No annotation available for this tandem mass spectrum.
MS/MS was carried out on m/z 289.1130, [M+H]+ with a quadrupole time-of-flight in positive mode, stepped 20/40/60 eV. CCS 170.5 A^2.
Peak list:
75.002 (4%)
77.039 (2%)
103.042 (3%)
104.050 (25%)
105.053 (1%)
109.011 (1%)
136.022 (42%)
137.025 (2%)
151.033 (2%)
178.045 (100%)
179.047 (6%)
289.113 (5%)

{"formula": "C14H16N4OS", "groups": "urea; benzene ring", "smiles": "CC(NC(=O)Nc1nc(-c2ccccc2)ns1)C1CC1"}
